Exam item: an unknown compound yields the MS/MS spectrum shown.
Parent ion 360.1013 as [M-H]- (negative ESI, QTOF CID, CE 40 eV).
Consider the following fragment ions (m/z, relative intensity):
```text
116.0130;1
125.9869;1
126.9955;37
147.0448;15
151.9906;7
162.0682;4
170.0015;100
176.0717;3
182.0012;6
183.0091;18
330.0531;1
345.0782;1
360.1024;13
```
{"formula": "C19H20ClNO4", "smiles": "COc1cc2c(cc1OC)CCN(C(=O)c1cc(Cl)ccc1O)CC2"}
